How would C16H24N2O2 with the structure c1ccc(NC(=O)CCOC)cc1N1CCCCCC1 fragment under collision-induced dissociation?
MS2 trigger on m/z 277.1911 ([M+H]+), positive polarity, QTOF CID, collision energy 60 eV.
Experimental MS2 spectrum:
# dominant (above 30% of base peak)
92.0503, 93.0578, 104.0502, 108.0690, 109.0764, 121.0767, 133.0768
# intermediate (5-30%)
117.0579
CCS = 172.5
